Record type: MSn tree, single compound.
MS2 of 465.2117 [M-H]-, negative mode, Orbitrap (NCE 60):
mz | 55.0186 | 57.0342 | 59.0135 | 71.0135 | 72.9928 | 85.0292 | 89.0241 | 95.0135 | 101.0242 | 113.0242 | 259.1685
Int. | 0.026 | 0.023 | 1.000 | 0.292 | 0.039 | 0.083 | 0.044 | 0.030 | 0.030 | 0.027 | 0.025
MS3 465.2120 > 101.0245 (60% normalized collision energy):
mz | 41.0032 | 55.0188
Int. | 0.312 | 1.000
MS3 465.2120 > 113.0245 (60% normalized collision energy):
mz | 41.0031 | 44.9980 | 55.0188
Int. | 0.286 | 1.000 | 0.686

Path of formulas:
C24H33O9- -(C20H28O6)-> C4H5O3-
C24H33O9- -(C19H28O6)-> C5H5O3-
Question: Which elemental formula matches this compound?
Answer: C24H34O9
Question: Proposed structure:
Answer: CC(C)=CCc1cc(OC2OC(CO)C(O)C(O)C2O)cc(CC=C(C)C)c1C(O)C(=O)O
